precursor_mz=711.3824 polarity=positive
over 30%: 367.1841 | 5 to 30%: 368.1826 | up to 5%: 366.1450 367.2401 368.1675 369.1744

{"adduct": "[2M+Na]+", "formula": "C17H24N6O2", "instrument": "Bruker timsTOF Pro 2", "collision_energy": "40 eV", "ccs": "272.3"}
